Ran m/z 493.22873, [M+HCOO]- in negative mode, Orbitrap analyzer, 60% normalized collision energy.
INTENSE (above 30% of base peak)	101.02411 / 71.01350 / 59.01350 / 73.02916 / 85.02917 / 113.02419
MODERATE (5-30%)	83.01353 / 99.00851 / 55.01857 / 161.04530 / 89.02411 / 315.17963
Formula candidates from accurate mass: C21H36O10 (-0.7 ppm), C25H37ClN2OS (-2.2 ppm), C13H34FN8O6P (-3.9 ppm); 69 CHNOPSFCl formulas within 5 ppm
Q: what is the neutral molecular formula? C21H36O10
Determine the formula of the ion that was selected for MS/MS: C22H37O12-
Unsaturation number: 4
Give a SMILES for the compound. CC1(C)C2CCC(COC3OC(COC4OCC(O)(CO)C4O)C(O)C(O)C3O)C1C2
